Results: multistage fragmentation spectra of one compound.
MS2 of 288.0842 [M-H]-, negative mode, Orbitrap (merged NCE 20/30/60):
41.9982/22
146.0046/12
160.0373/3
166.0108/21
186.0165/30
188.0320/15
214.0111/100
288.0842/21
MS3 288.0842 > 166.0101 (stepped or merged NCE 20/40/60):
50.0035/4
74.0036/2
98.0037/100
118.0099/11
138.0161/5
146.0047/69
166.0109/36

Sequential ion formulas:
C13H13F3NO3- -(C5H11FO2)-> C8H2F2NO-
1. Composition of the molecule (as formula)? C13H14F3NO3
2. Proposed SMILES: CC(C)(C)OC(=O)Nc1cc(C=O)cc(C(F)(F)F)c1
